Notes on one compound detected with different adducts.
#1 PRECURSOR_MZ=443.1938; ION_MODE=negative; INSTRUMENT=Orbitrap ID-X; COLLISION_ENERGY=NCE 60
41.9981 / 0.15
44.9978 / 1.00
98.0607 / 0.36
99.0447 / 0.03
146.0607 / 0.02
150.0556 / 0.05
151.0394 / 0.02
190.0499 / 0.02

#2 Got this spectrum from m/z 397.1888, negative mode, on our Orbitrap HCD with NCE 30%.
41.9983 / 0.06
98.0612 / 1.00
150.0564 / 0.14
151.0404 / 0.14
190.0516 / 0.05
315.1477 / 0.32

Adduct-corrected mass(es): 398.1956 from 443.1938 as [M+HCOO]-; 398.1961 from 397.1888 as [M-H]-.
Question: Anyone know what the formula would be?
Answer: C21H26N4O4
Question: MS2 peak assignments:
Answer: from the [M-H]- precursor, 315.1477 C16H19N4O3-; 190.0516 C10H8NO3-; 150.0564 C8H8NO2-; 98.0612 C5H8NO-; 41.9983 CNO-
Question: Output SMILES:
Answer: COc1cccc(C(=O)NCC(=O)N2CCCCC2c2nnc(C3CCC3)o2)c1
